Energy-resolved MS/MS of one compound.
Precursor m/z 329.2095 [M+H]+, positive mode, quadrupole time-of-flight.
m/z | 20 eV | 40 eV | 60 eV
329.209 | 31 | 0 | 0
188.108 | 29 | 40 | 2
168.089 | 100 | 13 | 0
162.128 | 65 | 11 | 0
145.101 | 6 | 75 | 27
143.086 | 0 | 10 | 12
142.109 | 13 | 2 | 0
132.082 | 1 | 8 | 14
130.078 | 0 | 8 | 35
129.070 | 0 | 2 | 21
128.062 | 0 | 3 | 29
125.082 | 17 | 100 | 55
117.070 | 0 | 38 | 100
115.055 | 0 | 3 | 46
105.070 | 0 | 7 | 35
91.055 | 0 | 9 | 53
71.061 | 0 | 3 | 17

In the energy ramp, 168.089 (C6H10N5O+) starts as the base peak and 117.070 (C9H9+) ends as it.
FRAGMENTS: 188.108 C12H14NO+, 168.089 C6H10N5O+, 162.128 C11H16N+, 145.101 C11H13+, 143.086 C11H11+, 142.109 C5H12N5+, 132.082 C9H10N+, 130.078 C10H10+
FORMULA: C17H24N6O
SMILES: CCC1c2ccccc2CCN1C(=O)NCc1nnc(N(C)C)[nH]1
